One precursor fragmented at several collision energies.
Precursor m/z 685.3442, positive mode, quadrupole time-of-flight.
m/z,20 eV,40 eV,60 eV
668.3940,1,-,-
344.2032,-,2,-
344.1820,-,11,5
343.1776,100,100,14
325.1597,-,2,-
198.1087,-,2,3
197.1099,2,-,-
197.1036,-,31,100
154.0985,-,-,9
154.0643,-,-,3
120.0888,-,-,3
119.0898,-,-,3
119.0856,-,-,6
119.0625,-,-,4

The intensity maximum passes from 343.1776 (C18H23N4O3+) at low energy to 197.1036 (C8H13N4O2+) at high energy.
ADDUCT: [2M+H]+
FRAGMENTS: 343.1776 C18H23N4O3+; 197.1036 C8H13N4O2+
FORMULA: C18H22N4O3
SMILES: Cc1ccc(C)c(CC(=O)N2CC3COCC3(c3nnc(N)o3)C2)c1
